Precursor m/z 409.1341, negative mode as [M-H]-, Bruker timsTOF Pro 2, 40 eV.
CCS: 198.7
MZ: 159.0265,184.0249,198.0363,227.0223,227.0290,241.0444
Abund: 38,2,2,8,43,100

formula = C21H22N4O3S
fragments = 241.0444 C13H9N2OS-, 227.0290 C12H7N2OS-
smiles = O=C(COc1ncnc2scc(-c3ccccc3)c12)NCCCN1CCCC1=O
